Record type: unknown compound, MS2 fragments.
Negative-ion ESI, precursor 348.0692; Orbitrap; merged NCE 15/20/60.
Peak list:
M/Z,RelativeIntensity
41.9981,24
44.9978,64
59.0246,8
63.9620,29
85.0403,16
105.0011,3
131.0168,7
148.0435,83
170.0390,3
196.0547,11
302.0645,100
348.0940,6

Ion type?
[M+HCOO]-
Provide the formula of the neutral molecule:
C11H17N3O3S2
Functional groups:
sulfone; urea; thiazole
Please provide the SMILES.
CC1CS(=O)(=O)CCN1C(=O)NCCc1nccs1
Putative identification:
3-methyl-1,1-dioxo-N-[2-(1,3-thiazol-2-yl)ethyl]-1lambda6-thiomorpholine-4-carboxamide
